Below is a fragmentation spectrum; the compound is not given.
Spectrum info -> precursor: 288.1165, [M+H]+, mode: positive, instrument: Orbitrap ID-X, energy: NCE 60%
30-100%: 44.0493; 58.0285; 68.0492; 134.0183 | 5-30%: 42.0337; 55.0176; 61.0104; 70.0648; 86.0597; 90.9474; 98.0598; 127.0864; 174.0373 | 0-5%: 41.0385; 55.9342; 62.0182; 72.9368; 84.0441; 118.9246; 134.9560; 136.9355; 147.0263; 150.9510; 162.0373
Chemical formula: C15H17N3OS
Canonical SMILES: c1(-c2csc(CN3CC(C(=O)NC)C3)n2)ccccc1
